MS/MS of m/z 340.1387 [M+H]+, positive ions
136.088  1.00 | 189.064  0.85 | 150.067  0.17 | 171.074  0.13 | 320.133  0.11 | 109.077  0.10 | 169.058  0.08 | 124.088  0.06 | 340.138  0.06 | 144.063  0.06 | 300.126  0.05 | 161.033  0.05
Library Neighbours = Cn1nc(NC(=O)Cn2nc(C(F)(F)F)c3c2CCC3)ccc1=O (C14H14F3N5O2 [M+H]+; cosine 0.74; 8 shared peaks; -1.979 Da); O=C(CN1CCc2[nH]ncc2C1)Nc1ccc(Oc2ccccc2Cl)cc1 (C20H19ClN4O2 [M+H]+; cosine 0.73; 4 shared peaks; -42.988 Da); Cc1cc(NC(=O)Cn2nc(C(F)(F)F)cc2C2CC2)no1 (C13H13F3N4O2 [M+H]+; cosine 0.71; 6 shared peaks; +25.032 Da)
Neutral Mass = 339.1307
Candidate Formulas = C12H26ClN5S2 (-1.2 ppm), C15H16F3N5O (+2.1 ppm), C10H22F4N3O3P (-6.1 ppm); 49 CHNOPSFCl formulas within 10 ppm
Formula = C15H16F3N5O
Fragments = 320.133 C15H16F2N5O+, 300.126 C15H15FN5O+, 189.064 C8H8F3N2+, 161.033 C6H4F3N2+, 150.067 C7H8N3O+
Smiles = C1CCc2c(C(F)(F)F)nn(CC(=O)Nc3cnc(CC)nc3)c21
Name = N-(2-ethylpyrimidin-5-yl)-2-[3-(trifluoromethyl)-1H,4H,5H,6H-cyclopenta[c]pyrazol-1-yl]acetamide
Instrument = Bruker timsTOF Pro 2
Collision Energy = 40 eV
Ccs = 181.4
